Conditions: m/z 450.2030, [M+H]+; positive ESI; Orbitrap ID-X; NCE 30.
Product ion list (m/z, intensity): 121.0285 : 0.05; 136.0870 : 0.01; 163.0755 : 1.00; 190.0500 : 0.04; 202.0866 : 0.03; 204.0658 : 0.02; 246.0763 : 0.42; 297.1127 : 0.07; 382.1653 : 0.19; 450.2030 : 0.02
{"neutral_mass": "449.1951", "fragments": "382.1653 C22H24NO5+; 297.1127 C18H17O4+; 246.0763 C13H12NO4+; 190.0500 C10H8NO3+; 163.0755 C10H11O2+; 121.0285 C7H5O2+", "formula": "C25H27N3O5", "rdbe": "14", "smiles": "CCCOc1ccc(C(O)=C2C(=O)C(=O)N(CCCn3ccnc3)C2c2ccc(C)o2)cc1"}
